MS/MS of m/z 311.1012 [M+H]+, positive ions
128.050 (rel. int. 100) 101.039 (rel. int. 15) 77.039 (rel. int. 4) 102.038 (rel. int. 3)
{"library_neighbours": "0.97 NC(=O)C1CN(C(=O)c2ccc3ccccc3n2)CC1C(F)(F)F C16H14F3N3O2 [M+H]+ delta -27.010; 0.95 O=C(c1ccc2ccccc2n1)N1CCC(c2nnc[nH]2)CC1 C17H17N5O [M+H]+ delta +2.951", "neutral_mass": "310.0929", "candidate_formulas": "C13H18F3O3P (-2.1 ppm), C14H18ClF3O2 (-2.6 ppm), C15H13F3N2O2 (+3.3 ppm), C13H24ClO2PS (+5.2 ppm), C11H20Cl2N4O2 (-7.8 ppm); 59 CHNOPSFCl formulas within 10 ppm", "formula": "C15H13F3N2O2", "fragments": "128.050 C9H6N+", "groups": "amide; alcohol; benzene ring; pyridine; pyrrolidine; trifluoromethyl", "smiles": "O=C(c1ccc2ccccc2n1)N1CCC(O)(C(F)(F)F)C1", "name": "1-(quinoline-2-carbonyl)-3-(trifluoromethyl)pyrrolidin-3-ol", "instrument": "Bruker timsTOF Pro 2", "collision_energy": "60 eV", "ccs": "164.5"}
